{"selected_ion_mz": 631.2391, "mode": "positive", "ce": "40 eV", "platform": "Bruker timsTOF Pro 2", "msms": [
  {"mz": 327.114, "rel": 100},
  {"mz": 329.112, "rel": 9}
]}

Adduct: [2M+Na]+
Formula: C16H20N2O2S
Precursor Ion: C32H40N4NaO4S2+
